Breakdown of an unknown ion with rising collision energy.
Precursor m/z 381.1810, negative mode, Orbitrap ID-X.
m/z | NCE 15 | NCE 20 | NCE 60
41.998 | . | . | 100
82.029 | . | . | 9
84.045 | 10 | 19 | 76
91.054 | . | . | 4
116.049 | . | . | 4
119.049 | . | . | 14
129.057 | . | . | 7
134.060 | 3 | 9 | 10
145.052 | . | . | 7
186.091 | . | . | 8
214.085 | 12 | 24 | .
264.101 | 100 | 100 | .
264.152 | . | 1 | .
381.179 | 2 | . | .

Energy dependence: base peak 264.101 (C17H14NO2-) at low CE -> 41.998 (CNO-) at high CE.
Which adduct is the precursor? [M-H]-. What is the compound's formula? C22H26N2O4. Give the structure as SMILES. COC(=O)CCCNC(=O)C(Cc1ccccc1)NC(=O)c1ccc(C)cc1.
